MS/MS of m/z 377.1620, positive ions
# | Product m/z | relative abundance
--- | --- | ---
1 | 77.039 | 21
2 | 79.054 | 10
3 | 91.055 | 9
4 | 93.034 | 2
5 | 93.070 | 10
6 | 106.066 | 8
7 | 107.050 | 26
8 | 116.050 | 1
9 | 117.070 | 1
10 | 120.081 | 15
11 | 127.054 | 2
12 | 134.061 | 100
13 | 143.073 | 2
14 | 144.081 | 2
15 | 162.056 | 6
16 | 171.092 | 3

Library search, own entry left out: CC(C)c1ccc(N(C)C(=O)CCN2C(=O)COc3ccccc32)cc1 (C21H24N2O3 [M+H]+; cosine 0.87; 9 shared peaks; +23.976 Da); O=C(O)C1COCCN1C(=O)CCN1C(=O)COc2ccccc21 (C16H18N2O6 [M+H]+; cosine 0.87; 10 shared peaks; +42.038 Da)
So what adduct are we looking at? [M+H]+
Possible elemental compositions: C21H20N4O3 (+3.1 ppm), C17H25FO8 (+3.7 ppm), C17H24F3N2O2P (+5.2 ppm), C18H26F2O4S (+7.3 ppm), C13H27F2N2O6P (-7.3 ppm); 100 CHNOPSFCl formulas within 10 ppm
Predicted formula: C21H20N4O3
Peak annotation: 134.061 C8H8NO+; 107.050 C7H7O+; 77.039 C6H5+
Diagnostic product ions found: 91.055 = benzyl/tropylium; 77.039 = phenyl
Inferred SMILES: O=C(CN1C(=O)COc2ccccc21)NCc1ccccc1Cn1cccn1
Which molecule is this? 2-(3-oxo-3,4-dihydro-2H-1,4-benzoxazin-4-yl)-N-({2-[(1H-pyrazol-1-yl)methyl]phenyl}methyl)acetamide
Instrument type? Bruker timsTOF Pro 2
Collision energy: 60 eV
CCS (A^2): 183.2
